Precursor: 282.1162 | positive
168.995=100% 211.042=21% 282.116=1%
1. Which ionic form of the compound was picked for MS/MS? [M+H]+
2. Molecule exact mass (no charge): 281.1086
3. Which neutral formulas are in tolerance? C12H13F2N5O (+0.4 ppm), C7H19N7OS2 (-1.2 ppm), C14H19NO3S (+1.3 ppm), C14H17ClFN3 (-2.1 ppm), C9H20ClN5OS (+4.3 ppm); 10 CHNOPSFCl formulas within 5 ppm
4. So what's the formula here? C14H19NO3S
5. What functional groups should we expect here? amide, sulfone, benzene ring
6. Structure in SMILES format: CC(C)S(=O)(=O)c1ccccc1C(=O)NC1CCC1
7. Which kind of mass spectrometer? Orbitrap ID-X
8. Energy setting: NCE 20%
